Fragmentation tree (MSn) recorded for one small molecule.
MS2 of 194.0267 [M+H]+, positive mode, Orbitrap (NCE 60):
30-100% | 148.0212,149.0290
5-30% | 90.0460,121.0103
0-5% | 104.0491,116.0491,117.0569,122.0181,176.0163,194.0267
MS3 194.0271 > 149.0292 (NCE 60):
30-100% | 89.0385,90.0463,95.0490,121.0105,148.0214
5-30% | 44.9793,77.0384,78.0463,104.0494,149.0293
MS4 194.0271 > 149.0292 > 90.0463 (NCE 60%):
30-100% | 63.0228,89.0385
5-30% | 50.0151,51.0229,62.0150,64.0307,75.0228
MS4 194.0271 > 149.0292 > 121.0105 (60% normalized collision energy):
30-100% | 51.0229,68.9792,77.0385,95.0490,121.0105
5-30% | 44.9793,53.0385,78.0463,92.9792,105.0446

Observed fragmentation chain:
C9H8NO2S+ -(CHO2)-> C8H7NS+ -(CHNS)-> C7H6+
C9H8NO2S+ -(CHO2)-> C8H7NS+ -(CH2N)-> C7H5S+
Give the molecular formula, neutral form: C9H7NO2S
Candidate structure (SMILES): O=C(O)Cc1ccc2ncsc2c1
